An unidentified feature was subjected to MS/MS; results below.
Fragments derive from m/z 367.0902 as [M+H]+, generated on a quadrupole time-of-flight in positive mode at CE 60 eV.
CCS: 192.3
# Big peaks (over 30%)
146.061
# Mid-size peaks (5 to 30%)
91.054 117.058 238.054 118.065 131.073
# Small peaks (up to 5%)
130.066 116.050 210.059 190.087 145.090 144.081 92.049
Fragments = 146.061 C9H8NO+; 117.058 C8H7N+; 91.054 C7H7+
Formula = C15H18N4O3S2
Smiles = CCc1nnc(NC(=O)c2ccc(N3CCCS3(=O)=O)cc2C)s1
